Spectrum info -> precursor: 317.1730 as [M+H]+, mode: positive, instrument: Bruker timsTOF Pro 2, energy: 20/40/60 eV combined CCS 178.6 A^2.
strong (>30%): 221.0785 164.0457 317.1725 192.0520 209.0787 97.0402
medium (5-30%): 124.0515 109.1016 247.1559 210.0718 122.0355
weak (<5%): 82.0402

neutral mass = 316.1648
formula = C15H20N6O2
groups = amide
smiles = C1(CCNC(=O)c2cn(Cc3noc(C)n3)nn2)=CCCCC1
